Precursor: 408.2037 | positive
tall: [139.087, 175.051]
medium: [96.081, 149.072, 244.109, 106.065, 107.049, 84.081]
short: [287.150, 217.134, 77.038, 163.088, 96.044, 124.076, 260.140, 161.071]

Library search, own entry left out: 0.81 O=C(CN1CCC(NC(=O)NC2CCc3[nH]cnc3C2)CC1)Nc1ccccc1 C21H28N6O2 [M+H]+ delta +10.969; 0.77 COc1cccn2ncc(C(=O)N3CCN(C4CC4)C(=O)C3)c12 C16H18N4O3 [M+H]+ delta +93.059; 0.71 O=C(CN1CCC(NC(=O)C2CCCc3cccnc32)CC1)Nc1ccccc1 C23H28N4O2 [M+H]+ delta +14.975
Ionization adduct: [M+H]+
Candidate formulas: C15H31F2NO9 (-0.6 ppm), C13H27FN9O3P (+1.4 ppm), C22H25N5O3 (+1.7 ppm), C17H31F2N5S2 (-6.1 ppm), C14H32F2N3O6P (-8.0 ppm); 86 CHNOPSFCl formulas within 10 ppm
Formula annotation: C22H25N5O3
How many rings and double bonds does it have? 13
Structure, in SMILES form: COc1cccc(-c2noc(NC3CCN(CC(=O)Nc4ccccc4)CC3)n2)c1
MS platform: Bruker timsTOF Pro 2
Which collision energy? 40 eV
Collision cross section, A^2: 195.2
